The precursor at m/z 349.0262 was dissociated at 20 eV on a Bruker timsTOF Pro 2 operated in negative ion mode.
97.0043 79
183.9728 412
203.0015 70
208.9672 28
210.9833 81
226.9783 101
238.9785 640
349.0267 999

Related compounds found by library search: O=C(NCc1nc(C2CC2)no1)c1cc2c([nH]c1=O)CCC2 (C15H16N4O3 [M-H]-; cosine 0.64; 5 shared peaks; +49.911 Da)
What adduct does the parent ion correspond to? [M-H]-
Candidate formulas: C15H12Cl2N4O2 (-0.7 ppm), C9H9F3N8S2 (-2.5 ppm), C12H12ClFN2O7 (+5.1 ppm), C22H7FN2S (+5.9 ppm); 140 CHNOPSFCl formulas within 10 ppm
What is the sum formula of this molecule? C15H12Cl2N4O2
Which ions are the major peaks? 238.9785 C10H5Cl2N2O-; 226.9783 C9H5Cl2N2O-; 210.9833 C9H5Cl2N2-; 203.0015 C10H4ClN2O-; 183.9728 C8H4Cl2N-
Putative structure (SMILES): O=C(NCc1nc(C2CC2)no1)c1[nH]c2ccc(Cl)cc2c1Cl
